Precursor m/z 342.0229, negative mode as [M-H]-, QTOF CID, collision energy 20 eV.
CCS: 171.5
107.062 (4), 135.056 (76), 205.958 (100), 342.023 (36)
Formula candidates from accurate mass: C9H15Cl2F4N3S (+0.6 ppm), C10H14ClNO10 (-1.3 ppm), C14H12Cl2FN3O2 (+3.3 ppm), C11H10ClN5O6 (-5.2 ppm), C17H11Cl2N3O (+6.6 ppm); 111 CHNOPSFCl formulas within 10 ppm
Formula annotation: C14H12Cl2FN3O2
Fragmentation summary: 205.958 C7H3Cl2FNO-; 135.056 C7H7N2O-; 107.062 C6H7N2-
The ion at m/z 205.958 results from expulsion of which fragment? C7H8N2O
Propose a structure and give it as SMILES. O=C(NC1(c2ncc[nH]2)CCOC1)c1cc(F)c(Cl)cc1Cl
